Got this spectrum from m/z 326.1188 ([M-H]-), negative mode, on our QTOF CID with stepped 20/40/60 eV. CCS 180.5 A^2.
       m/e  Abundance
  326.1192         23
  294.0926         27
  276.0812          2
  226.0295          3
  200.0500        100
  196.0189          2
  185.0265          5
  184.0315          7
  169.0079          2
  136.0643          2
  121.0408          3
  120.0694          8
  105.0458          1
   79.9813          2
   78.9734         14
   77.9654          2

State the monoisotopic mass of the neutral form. 327.1253. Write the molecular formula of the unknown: C14H21N3O4S. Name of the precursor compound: 2-(1-methoxycyclobutyl)-N-[2-(methylamino)-5-sulfamoylphenyl]acetamide. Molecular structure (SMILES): O(C)C1(CC(=O)Nc2cc(S(N)(=O)=O)ccc2NC)CCC1.
